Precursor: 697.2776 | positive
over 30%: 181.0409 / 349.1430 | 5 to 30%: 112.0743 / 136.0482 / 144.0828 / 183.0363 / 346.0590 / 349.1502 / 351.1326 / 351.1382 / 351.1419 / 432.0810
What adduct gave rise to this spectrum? [2M+H]+. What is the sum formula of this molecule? C17H21ClN4O2. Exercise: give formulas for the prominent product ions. 349.1430 C17H22ClN4O2+; 181.0409 C10H10ClO+; 112.0743 C6H10NO+. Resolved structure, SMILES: C(C)(C)c1ccc(C(=O)N2CC(OC)C(c3c[nH]nn3)C2)cc1Cl. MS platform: Bruker timsTOF Pro 2. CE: 20/40/60 eV combined. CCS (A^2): 264.2.
